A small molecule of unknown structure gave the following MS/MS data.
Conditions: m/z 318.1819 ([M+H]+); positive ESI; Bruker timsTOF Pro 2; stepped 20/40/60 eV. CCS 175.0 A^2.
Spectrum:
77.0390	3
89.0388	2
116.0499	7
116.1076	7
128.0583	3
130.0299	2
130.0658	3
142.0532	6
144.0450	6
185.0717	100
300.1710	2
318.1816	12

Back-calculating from [M+H]+, 318.1819 - 1.0073 yields a neutral mass of 317.1746 Da.
How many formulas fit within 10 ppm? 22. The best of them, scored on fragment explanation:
C9H25ClFN7O2 +1.2 ppm, 81%
C8H25FN7O3P +1.8 ppm, 86%
C17H23N3O3 +2.2 ppm, 99%
C13H27F3NO2P +4.6 ppm, 77%
C10H20FN9O2 +7.0 ppm, 88%
Formula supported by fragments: C17H23N3O3, +2.2 ppm, RDBE 8.
Fragments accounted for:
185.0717 C11H9N2O+, loss of C6H15NO2
142.0532 C9H6N2+, loss of C8H18NO3
116.1076 C6H14NO+, loss of C11H10N2O2
Verdict: CN(CC(C)(CO)CO)C(=O)c1cn(C)nc1-c1ccccc1 (formula C17H23N3O3).
